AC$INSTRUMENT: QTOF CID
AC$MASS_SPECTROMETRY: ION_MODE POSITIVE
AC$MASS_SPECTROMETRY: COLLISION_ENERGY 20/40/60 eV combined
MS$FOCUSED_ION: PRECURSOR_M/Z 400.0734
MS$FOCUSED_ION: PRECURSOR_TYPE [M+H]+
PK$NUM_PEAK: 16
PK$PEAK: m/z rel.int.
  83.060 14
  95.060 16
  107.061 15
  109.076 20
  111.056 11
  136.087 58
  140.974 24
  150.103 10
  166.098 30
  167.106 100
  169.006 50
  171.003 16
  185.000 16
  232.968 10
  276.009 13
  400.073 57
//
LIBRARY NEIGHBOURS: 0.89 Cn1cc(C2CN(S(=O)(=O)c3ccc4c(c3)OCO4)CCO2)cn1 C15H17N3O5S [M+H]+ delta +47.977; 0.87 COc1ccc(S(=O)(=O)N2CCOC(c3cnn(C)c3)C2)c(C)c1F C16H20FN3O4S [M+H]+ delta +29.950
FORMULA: C16H18ClN3O5S
FRAGMENTS: 169.006 C8H6ClO2+, 166.098 C8H12N3O+, 136.087 C7H10N3+
SMILES: Cn1cc(C2CN(S(=O)(=O)c3cc4c(cc3Cl)OCCO4)CCO2)cn1
